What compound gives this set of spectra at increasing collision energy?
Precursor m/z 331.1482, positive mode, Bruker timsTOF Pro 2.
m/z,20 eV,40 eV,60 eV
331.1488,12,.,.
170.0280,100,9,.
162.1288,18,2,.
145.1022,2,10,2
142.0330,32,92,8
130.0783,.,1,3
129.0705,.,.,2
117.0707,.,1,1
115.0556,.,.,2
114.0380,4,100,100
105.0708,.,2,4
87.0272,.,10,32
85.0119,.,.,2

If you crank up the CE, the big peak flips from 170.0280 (C7H8NO2S+) to 114.0380 (C5H8NS+).
{"adduct": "[M+H]+", "fragments": "170.0280 C7H8NO2S+; 162.1288 C11H16N+; 142.0330 C6H8NOS+; 114.0380 C5H8NS+", "formula": "C18H22N2O2S", "smiles": "Cc1ccccc1C1CCCN1C(=O)Cn1c(C)c(C)sc1=O"}
